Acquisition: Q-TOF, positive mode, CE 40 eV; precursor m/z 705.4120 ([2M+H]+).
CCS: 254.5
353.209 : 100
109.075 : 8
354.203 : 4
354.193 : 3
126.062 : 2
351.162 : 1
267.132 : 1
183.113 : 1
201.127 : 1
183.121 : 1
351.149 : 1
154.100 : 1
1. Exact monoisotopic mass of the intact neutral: 352.2012
2. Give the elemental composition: C19H24N6O
3. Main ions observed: 353.209 C19H25N6O+, 109.075 C6H9N2+
4. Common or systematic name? 4-[3-({[2-(dimethylamino)-6-oxo-1,6-dihydropyrimidin-4-yl]methyl}(methyl)amino)pyrrolidin-1-yl]benzonitrile
5. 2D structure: CN(C)c1nc(CN(C)C2CCN(c3ccc(C#N)cc3)C2)cc(=O)[nH]1
